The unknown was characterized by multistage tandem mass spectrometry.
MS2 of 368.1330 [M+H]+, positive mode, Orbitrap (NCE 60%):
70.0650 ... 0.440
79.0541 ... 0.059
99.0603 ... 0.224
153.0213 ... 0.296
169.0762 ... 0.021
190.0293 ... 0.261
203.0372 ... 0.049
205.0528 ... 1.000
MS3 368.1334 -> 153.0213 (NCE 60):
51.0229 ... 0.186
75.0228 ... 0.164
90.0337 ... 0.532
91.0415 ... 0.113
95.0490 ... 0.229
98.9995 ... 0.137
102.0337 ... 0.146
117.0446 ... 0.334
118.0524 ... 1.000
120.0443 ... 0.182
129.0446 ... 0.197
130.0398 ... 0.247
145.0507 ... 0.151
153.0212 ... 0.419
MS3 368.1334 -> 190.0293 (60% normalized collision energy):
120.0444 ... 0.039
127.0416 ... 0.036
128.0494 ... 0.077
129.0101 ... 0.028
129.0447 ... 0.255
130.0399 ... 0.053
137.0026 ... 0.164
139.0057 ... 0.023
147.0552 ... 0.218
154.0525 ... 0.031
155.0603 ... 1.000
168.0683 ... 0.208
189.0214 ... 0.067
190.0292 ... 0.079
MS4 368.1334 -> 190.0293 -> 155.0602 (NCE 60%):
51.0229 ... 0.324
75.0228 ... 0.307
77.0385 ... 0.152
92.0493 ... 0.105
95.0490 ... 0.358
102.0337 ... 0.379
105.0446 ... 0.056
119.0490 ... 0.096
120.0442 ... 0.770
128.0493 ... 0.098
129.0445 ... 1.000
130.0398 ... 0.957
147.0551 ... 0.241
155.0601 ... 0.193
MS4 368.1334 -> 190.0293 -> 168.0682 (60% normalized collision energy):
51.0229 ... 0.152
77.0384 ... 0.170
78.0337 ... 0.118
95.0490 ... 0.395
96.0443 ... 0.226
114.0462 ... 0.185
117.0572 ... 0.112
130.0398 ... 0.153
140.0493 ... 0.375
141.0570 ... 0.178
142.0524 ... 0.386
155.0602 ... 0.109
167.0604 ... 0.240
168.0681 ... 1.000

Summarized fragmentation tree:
C18H21ClF2N3O+ -(C11H15F2NO)-> C7H6ClN2+
Question: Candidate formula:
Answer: C18H20ClF2N3O
Question: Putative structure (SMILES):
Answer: O=C(C1CCC(F)(F)CC1)N1CCCC1c1nc2ccc(Cl)cc2[nH]1
